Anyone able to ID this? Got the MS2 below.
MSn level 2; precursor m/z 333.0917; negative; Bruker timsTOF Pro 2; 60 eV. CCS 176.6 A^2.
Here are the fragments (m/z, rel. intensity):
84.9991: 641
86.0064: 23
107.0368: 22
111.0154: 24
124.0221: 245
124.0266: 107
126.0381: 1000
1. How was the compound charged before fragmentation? [M-H]-
2. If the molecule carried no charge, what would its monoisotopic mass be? 334.0987
3. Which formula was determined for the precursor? C16H17N2O4S-
4. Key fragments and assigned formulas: 126.0381 C6H8NS-; 124.0221 C6H6NS-; 84.9991 C3H3NS-
5. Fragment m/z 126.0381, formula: C6H8NS-
6. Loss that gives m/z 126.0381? C10H9NO4
7. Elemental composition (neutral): C16H18N2O4S
8. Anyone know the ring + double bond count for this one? 9
9. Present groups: carboxylic acid, amide, methoxy, benzene ring, thiazole
10. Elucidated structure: CCc1nc(CC(=O)NCc2ccc(OC)c(C(=O)O)c2)cs1
